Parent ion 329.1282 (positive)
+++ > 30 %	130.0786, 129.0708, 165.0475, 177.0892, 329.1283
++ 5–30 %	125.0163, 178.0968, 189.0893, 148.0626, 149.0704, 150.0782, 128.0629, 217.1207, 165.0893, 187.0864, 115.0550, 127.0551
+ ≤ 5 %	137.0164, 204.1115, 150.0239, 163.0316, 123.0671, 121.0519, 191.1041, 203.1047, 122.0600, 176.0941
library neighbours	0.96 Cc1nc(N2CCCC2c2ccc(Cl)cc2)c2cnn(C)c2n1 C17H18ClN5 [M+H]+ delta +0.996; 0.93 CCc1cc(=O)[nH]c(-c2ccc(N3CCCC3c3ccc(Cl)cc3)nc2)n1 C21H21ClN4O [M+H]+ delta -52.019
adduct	[M+H]+
formula	C16H17ClN6
precursor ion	C16H18ClN6+
fragments	177.0892 C7H9N6+; 165.0475 C10H10Cl+; 130.0786 C10H10+; 129.0708 C10H9+; 125.0163 C7H6Cl+
smiles	Cn1ncc2c(N3CCCC3c3ccc(Cl)cc3)nc(N)nc21
name	4-[2-(4-chlorophenyl)pyrrolidin-1-yl]-1-methyl-1H-pyrazolo[3,4-d]pyrimidin-6-amine
instrument	Bruker timsTOF Pro 2
collision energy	40 eV
ccs	177.9
